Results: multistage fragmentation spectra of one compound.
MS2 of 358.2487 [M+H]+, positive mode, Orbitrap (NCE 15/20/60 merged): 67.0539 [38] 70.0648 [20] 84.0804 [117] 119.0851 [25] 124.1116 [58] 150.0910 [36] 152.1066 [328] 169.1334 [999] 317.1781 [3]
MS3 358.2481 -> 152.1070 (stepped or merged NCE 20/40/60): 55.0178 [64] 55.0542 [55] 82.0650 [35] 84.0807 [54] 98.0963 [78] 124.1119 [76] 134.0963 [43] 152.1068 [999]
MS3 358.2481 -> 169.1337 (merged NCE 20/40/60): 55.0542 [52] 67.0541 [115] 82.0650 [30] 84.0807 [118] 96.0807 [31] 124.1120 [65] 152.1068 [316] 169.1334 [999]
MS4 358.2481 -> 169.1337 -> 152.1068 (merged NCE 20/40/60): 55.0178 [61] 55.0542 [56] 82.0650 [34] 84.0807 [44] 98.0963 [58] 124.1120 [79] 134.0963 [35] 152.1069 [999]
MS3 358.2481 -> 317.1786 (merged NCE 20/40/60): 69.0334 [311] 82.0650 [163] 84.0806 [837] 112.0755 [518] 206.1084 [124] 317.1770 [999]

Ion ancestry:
C21H32N3O2+ -(C12H18N2O)-> C9H14NO+
C21H32N3O2+ -(C12H15NO)-> C9H17N2O+ -(H3N)-> C9H14NO+
{"formula": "C21H31N3O2", "smiles": "Cc1cc(C)cc(CC(C)NC(=O)N2CCCCC2C2CNC(=O)C2)c1"}
